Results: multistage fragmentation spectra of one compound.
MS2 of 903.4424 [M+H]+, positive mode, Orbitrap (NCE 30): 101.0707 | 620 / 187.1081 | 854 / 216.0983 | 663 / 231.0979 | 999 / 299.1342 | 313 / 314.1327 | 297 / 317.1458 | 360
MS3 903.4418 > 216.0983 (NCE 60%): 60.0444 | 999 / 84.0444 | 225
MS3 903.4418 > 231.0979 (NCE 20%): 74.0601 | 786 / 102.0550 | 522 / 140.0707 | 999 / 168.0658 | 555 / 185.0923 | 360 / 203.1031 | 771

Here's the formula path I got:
C37H63N10O16+ -(C29H49N7O12)-> C8H14N3O4+
C37H63N10O16+ -(C28H48N8O11)-> C9H15N2O5+
Question: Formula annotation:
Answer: C37H62N10O16
Question: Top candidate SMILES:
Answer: CC(NC(=O)C1CCCN1C(=O)C(C)NC(=O)C(NC(=O)C(CCC(N)=O)NC(=O)C(CO)NC(=O)C(NC(=O)C(CCC(=O)O)NC(=O)C(N)C(C)O)C(C)O)C(C)C)C(=O)O
Question: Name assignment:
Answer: Rhodopsin Epitope Tag
